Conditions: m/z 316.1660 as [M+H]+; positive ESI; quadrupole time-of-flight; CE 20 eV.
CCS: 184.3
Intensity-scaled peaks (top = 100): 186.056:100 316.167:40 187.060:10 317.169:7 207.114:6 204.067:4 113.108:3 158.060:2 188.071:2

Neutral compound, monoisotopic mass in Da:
315.1583
Which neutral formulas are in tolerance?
C10H21N9OS (-0.8 ppm), C17H21N3O3 (+1.4 ppm), C8H26N7O2PS (-6.1 ppm), C9H26ClN7OS (-6.6 ppm), C17H21F4N (-7.3 ppm); 34 CHNOPSFCl formulas within 10 ppm
Which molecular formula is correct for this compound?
C17H21N3O3
Putative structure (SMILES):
Cc1nc(-c2ccco2)ccc1C(=O)N1CCN(CCO)CC1
